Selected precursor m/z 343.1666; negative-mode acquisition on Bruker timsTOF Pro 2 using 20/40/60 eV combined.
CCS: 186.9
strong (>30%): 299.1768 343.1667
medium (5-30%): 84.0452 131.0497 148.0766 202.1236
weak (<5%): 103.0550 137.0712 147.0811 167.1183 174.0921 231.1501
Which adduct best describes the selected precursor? [M-H]-
Molecular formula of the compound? C19H24N2O4
Structure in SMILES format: O=C(CCc1ccccc1C(=O)O)NC1CCN(C(=O)C2CC2)CC1
Give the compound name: 2-{2-[(1-cyclopropanecarbonylpiperidin-4-yl)carbamoyl]ethyl}benzoic acid
